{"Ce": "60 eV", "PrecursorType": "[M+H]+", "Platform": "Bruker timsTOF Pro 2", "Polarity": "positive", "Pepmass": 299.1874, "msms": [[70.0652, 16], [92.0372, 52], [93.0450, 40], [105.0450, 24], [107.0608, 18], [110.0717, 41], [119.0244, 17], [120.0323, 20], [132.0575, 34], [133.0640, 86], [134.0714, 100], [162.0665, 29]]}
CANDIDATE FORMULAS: C9H24ClFN8 (+1.6 ppm), C17H22N4O (+2.6 ppm), C12H28FN2O3P (-6.8 ppm); 17 CHNOPSFCl formulas within 10 ppm
FORMULA: C17H22N4O
DIAGNOSTIC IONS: 70.0652 = pyrrolinium (proline/pyrrolidine immonium)
SMILES: Cc1nnc2ccc(C(=O)N3CCCC3C3CCCC3)cn12
